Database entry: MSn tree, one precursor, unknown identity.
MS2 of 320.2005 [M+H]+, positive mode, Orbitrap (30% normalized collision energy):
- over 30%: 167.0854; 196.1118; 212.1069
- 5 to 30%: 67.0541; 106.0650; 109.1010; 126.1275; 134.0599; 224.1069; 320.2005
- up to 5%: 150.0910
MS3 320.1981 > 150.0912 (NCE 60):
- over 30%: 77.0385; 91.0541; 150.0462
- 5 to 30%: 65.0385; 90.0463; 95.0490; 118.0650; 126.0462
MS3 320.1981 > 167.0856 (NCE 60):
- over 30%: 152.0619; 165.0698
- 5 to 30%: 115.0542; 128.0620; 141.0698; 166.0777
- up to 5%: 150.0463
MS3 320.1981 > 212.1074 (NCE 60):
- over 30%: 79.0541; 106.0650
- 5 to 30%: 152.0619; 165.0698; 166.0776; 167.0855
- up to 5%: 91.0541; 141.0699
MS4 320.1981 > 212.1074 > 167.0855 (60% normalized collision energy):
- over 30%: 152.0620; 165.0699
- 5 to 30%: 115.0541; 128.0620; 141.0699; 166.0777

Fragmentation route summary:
C22H26NO+ -(C13H14)-> C9H12NO+
C22H26NO+ -(C9H15NO)-> C13H11+
C22H26NO+ -(C8H12)-> C14H14NO+ -(CH3NO)-> C13H11+
Formula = C22H25NO
Smiles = O=C(NCCC1=CCCCC1)C(c1ccccc1)c1ccccc1
Name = N-[2-(1-cyclohexen-1-yl)ethyl]-2,2-diphenylacetamide
